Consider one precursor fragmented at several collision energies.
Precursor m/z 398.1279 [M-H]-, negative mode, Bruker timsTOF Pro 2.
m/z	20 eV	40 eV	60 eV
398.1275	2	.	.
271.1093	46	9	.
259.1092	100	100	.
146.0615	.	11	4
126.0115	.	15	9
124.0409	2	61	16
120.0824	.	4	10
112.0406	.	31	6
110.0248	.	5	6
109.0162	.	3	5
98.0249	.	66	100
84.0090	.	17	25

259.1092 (C14H15N2O3-) dominates at low energy and 98.0249 (C4H4NO2-) at high energy.
Fragments: 271.1093 C15H15N2O3-, 259.1092 C14H15N2O3-, 146.0615 C9H8NO-, 126.0115 C6H5ClN-, 124.0409 C6H6NO2-, 120.0824 C8H10N-, 112.0406 C5H6NO2-, 98.0249 C4H4NO2-
Formula: C21H22ClN3O3
Smiles: Cc1cccc(C)c1NC(=O)CNC(=O)C1CC(=O)N(c2ccc(Cl)cc2)C1
